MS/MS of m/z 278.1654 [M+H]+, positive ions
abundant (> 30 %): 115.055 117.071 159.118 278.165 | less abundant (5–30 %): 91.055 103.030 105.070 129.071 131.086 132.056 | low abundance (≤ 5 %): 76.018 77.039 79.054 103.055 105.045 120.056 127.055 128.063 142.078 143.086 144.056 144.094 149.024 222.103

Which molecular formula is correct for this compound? C18H19N3. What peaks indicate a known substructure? 91.055 = benzyl/tropylium; 77.039 = phenyl. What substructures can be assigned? nitrile; benzene ring; pyridine. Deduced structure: CC(C)C1c2ccccc2CCN1c1cccc(C#N)n1. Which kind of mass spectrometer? Bruker timsTOF Pro 2. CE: 20/40/60 eV combined. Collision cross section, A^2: 168.4.
